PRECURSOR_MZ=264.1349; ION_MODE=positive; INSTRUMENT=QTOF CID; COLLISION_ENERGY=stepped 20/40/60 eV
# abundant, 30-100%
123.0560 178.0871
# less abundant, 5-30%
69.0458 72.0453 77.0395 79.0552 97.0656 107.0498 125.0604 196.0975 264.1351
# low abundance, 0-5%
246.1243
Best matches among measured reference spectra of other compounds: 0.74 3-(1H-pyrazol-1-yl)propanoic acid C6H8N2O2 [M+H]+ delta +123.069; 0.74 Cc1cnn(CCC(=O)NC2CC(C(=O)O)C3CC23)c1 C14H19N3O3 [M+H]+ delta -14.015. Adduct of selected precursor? [M+H]+. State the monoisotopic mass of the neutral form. 263.1270. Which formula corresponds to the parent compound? C13H17N3O3. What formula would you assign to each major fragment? 178.0871 C10H12NO2+; 123.0560 C6H7N2O+; 79.0552 C6H7+. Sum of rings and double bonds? 7. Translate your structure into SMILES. O=C(CCn1cccn1)NC1CC2CC2(C(=O)O)C1.
